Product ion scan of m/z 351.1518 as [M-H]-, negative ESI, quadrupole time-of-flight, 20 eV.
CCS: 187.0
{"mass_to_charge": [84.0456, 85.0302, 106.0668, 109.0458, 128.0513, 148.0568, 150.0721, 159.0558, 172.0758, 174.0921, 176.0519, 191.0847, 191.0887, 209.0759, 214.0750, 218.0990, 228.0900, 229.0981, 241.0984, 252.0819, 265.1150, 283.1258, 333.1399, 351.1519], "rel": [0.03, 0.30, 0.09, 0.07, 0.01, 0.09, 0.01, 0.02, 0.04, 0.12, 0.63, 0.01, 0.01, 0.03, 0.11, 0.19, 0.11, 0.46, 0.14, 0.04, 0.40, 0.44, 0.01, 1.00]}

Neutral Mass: 352.1587
Formula: C21H21FN2O2
Smiles: CN(C(=O)C1CC1)c1ccccc1C(=O)NC1CC1c1ccc(F)cc1
